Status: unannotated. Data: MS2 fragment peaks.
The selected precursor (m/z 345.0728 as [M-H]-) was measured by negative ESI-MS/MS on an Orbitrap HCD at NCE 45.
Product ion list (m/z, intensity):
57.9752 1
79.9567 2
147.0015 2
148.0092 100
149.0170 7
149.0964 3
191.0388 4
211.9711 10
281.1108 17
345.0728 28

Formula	C17H18N2O2S2
Smiles	Cc1cc(C)c(C)c(S(=O)(=O)Nc2ccc3ncsc3c2)c1C
